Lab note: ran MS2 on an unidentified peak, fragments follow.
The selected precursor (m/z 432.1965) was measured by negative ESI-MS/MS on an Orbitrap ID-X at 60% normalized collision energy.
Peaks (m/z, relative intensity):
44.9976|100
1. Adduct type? [M+HCOO]-
2. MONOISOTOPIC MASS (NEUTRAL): 387.1980
3. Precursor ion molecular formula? C22H30N3O4S-
4. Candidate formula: C21H29N3O2S
5. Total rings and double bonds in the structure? 9
6. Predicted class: Benzenoids > Phenol ethers > Anisoles
7. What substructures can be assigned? methoxy; tertiary amine; urea; benzene ring; piperidine; thiophene
8. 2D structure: COc1ccc(CCNC(=O)NCC2CCN(Cc3ccsc3)CC2)cc1
